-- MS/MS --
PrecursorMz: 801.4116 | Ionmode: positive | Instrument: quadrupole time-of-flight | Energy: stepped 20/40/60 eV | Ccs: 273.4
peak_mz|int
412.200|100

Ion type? [2M+Na]+. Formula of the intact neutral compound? C21H28FN3O3. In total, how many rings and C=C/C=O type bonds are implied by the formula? 9.
